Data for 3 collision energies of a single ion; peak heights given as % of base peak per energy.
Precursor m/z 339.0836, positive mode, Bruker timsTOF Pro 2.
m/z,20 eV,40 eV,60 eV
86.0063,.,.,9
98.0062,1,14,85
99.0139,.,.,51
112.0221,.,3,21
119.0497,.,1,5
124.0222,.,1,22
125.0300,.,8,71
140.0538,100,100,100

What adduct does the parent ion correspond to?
[M+H]+
Give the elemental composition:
C15H18N2O3S2
Write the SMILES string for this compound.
CCC(C)(NS(=O)(=O)c1ccc2c(c1)CCO2)c1nccs1
